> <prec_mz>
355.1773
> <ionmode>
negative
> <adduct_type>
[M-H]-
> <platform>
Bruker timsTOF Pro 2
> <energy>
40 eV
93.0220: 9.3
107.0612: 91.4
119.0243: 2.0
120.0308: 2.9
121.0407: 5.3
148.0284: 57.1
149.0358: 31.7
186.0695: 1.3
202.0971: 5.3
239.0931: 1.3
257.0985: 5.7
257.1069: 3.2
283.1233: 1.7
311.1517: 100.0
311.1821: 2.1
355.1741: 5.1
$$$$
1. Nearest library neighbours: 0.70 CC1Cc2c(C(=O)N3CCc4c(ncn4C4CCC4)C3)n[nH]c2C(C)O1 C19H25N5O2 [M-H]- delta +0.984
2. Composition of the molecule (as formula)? C19H24N4O3
3. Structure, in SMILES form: CC1Cc2c(C(=O)NCc3cc(OC4CCC4)ccn3)n[nH]c2C(C)O1
4. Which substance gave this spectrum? rac-(5R,7S)-N-[(4-cyclobutoxypyridin-2-yl)methyl]-5,7-dimethyl-1H,4H,5H,7H-pyrano[3,4-c]pyrazole-3-carboxamide
